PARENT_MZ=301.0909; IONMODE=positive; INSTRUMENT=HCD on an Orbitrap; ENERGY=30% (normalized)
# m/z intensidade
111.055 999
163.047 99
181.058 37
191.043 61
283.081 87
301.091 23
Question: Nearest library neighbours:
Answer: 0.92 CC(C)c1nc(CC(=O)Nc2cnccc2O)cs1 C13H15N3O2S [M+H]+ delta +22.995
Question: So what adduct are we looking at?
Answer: [M+H]+
Question: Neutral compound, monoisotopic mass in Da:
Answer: 300.0834
Question: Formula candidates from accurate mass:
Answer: C12H11F3N4O2 (+0.7 ppm), C13H15F2N2O2P (-1.0 ppm), C9H21ClN4OS2 (-3.0 ppm), C9H18ClFN4O2S (+4.4 ppm), C8H18FN4O3PS (+5.0 ppm); 25 CHNOPSFCl formulas within 5 ppm
Question: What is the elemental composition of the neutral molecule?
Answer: C12H11F3N4O2
Question: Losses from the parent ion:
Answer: H2O (water) to 283.081
Question: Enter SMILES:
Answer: O=C(Cc1ccn(CC(F)(F)F)n1)Nc1ncccc1O
Question: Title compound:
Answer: N-(3-hydroxypyridin-2-yl)-2-[1-(2,2,2-trifluoroethyl)-1H-pyrazol-3-yl]acetamide
